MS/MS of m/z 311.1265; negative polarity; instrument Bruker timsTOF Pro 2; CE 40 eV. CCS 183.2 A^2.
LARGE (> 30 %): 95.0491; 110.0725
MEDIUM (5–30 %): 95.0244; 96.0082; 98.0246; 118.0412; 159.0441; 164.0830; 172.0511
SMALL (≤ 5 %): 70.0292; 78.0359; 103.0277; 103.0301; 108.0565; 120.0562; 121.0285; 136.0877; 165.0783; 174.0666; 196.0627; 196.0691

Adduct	[M-H]-
Formula	C15H16N6O2
Smiles	Cc1cc(NC(=O)CCc2nc(-c3ccncc3)no2)n(C)n1
Name	N-(1,3-dimethyl-1H-pyrazol-5-yl)-3-[3-(pyridin-4-yl)-1,2,4-oxadiazol-5-yl]propanamide
